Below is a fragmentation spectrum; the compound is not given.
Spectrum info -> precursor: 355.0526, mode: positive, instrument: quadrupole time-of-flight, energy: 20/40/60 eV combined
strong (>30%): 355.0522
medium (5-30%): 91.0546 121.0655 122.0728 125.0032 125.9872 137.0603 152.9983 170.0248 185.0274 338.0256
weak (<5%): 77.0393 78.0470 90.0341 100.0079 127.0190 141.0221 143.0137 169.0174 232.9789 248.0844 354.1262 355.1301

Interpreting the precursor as [M+H]+ gives M = 355.0526 - 1.0073, i.e. 354.0453 Da.
156 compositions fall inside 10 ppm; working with C15H15ClN2O4S (+3.4 ppm; RDBE 9).
The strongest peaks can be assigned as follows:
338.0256 C15H13ClNO4S+, loss of ammonia (H3N)
185.0274 C8H9O3S+, loss of C7H7ClN2O
121.0655 C8H9O+, loss of C7H7ClN2O3S
91.0546 C7H7+, loss of C8H9ClN2O4S
77.0393 C6H5+, loss of C9H11ClN2O4S; phenyl
Substructure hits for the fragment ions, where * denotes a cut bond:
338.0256 *C(=O)c1ccc(NS(=O)(=O)c2ccc(OC)cc2C)cc1Cl
185.0274 *S(=O)(=O)c1ccc(OC)cc1C
121.0655 *c1ccc(OC)cc1C
91.0546 *c1ccc(*)c(C)c1
Best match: c1c(OC)ccc(S(=O)(=O)Nc2ccc(C(N)=O)c(Cl)c2)c1C [C15H15ClN2O4S]
